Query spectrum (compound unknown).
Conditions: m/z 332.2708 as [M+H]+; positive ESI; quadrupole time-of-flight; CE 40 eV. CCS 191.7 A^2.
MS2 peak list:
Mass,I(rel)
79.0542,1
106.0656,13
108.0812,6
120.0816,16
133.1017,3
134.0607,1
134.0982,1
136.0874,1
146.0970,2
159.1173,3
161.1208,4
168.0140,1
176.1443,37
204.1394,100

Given [M+H]+, one obtains M = 332.2708 - 1.0073 = 331.2635 Da.
Tolerance 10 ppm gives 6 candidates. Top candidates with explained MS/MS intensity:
C17H34FN3O2 +0.1 ppm, 1%
C18H38NO2P -1.5 ppm, 0%
C20H33N3O +3.5 ppm, 99%
C13H30FN9 +8.2 ppm, 6%
Evidence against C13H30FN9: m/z 134.0607 is matched only by C8H8NO+ from C20H33N3O.
C20H33N3O accounts for the largest share of fragment intensity and is selected (+3.5 ppm, RDBE 6).
Interpretation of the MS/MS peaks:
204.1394 C13H18NO+, loss of C7H16N2
176.1443 C12H18N+, loss of C8H16N2O
161.1208 C11H15N+, loss of C9H19N2O
159.1173 C12H15+, loss of C8H19N3O
120.0816 C8H10N+, loss of C12H24N2O
108.0812 C7H10N+, loss of C13H24N2O
106.0656 C7H8N+, loss of C13H26N2O
Explained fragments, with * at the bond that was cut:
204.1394 *C(=O)c1cccc(NCC(C)(C)C)c1C
176.1443 *c1cccc(NCC(C)(C)C)c1C
120.0816 *CNc1cccc(*)c1C
108.0812 *Nc1cccc(*)c1C
Annotated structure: 3-{3-[(dimethylamino)methyl]pyrrolidine-1-carbonyl}-N-(2,2-dimethylpropyl)-2-methylaniline (C20H33N3O), Cc1c(NCC(C)(C)C)cccc1C(=O)N1CCC(CN(C)C)C1
